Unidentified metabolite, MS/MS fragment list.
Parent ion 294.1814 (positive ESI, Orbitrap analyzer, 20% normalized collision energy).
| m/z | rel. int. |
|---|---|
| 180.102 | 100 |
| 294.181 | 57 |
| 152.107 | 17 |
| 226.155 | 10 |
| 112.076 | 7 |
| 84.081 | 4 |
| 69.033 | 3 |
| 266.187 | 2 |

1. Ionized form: [M+H]+
2. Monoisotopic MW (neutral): 293.1739
3. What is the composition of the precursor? C15H24N3O3+
4. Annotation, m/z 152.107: C9H14NO+
5. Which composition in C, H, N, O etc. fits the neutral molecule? C15H23N3O3
6. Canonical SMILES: C1(C(=O)N2CCNC(=O)C2C)CCCN(C(=O)C2CC2)C1
